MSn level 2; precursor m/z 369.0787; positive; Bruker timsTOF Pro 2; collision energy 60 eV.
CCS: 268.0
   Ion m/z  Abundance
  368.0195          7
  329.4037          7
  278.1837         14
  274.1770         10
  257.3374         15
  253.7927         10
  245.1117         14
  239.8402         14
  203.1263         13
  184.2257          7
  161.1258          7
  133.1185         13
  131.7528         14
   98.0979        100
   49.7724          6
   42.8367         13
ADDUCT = [M+H]+
CANDIDATE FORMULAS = C15H17ClN4O3S (+1.2 ppm), C13H19ClF2N4S2 (+1.8 ppm), C15H16F4O4S (+2.4 ppm), C13H13FN6O4S (+3.0 ppm), C15H11F3N4O4 (-4.9 ppm); 168 CHNOPSFCl formulas within 10 ppm
FORMULA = C15H17ClN4O3S
SMILES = Cn1cc(C(=O)N2CCN(C(=O)CO)CC2)c(-c2ccc(Cl)s2)n1
